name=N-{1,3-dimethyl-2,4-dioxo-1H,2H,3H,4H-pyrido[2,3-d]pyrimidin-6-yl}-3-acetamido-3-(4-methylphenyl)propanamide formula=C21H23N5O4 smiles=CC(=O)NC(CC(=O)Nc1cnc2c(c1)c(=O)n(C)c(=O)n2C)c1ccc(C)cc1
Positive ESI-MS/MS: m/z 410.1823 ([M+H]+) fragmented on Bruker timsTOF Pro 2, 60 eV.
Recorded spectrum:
major:
120.082 [C8H10N+] 119.086 [C9H11+] 117.070 [C9H9+] 190.062 [C9H8N3O2+] 91.055 [C7H7+] 217.073 [C10H9N4O2+]
moderate:
148.051 [C7H6N3O+] 145.065 [C10H9O+] 115.055 [C9H7+] 93.070 [C7H9+] 205.072 [C9H9N4O2+] 309.135 [C17H17N4O2+] 133.040 162.067 [C8H8N3O+] 121.040 160.051 [C8H6N3O+]
Collision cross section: 205.8
